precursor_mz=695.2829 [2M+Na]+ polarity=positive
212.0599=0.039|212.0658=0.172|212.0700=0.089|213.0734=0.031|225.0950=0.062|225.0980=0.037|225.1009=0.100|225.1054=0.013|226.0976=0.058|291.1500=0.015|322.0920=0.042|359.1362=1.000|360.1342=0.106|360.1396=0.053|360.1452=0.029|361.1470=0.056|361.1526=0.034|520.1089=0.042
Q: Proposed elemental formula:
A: C20H20N2O3
Q: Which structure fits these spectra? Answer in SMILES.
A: CN(C(=O)CCc1ccc2[nH]ccc2c1)C(C(=O)O)c1ccccc1
Q: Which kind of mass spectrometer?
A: Bruker timsTOF Pro 2
Q: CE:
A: 40 eV
Q: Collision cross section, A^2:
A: 244.6
